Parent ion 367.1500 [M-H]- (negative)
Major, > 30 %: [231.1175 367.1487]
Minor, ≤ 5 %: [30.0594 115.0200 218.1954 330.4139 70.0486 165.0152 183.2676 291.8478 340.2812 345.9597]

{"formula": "C18H25FN2O3S", "smiles": "O=C(Cc1ccc(F)cc1)N1CCCC(S(=O)(=O)NC2CCCC2)C1", "name": "N-cyclopentyl-1-[2-(4-fluorophenyl)acetyl]piperidine-3-sulfonamide", "instrument": "Bruker timsTOF Pro 2", "collision_energy": "20 eV", "ccs": "191.9"}
